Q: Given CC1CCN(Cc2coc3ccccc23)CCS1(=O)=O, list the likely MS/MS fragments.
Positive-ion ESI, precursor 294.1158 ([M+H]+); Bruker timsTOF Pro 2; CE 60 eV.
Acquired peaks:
# major, 30-100%
77.040 [C6H5+] 103.055 [C8H7+] 131.050 [C9H7O+]
# moderate, 5-30%
102.047 [C8H6+]
Collision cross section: 163.7
